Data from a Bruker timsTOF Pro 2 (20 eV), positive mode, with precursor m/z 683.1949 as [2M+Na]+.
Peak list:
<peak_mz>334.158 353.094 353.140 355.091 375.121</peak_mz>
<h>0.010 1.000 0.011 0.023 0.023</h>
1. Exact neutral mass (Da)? 330.1038
2. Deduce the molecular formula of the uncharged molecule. C17H18N2O3S
